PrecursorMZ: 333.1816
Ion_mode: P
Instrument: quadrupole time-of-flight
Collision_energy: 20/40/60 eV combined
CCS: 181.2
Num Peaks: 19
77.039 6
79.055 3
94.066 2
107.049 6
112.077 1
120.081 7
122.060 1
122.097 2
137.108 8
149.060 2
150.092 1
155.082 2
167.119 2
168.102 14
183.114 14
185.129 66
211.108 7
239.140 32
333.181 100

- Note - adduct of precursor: [M+H]+
- From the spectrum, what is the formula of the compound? C18H24N2O4
- Structural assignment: O=C(CCOc1ccccc1)N1CCC2(CC1)CC(O)CNC2=O
